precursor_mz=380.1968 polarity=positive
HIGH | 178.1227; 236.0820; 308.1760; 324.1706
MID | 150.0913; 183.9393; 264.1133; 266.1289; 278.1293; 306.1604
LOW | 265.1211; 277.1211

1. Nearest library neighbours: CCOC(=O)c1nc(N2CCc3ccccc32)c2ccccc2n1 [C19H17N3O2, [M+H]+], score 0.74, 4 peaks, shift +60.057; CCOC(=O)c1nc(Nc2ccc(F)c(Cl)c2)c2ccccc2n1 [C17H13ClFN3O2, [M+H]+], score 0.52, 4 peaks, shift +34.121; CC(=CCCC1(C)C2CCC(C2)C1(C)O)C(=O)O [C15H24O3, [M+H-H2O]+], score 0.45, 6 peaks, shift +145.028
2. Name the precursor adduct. [M+H]+
3. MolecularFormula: C22H25N3O3
4. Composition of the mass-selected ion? C22H26N3O3+
5. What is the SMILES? c1(N(CCC)c2ccc(OCC)cc2)nc(C(=O)OCC)nc2ccccc12
6. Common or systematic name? ethyl 4-[(4-ethoxyphenyl)(propyl)amino]quinazoline-2-carboxylate
7. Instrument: Orbitrap ID-X
8. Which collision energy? NCE 45%
